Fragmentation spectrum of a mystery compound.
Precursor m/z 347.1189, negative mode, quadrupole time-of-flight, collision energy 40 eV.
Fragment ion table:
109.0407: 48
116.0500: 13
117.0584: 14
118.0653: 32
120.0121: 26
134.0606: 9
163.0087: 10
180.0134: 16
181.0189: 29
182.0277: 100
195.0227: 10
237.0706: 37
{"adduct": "[M-H]-", "formula": "C16H20N4O3S", "smiles": "Cc1c(NCc2noc(C3CC3)n2)cccc1S(=O)(=O)NC1CC1"}
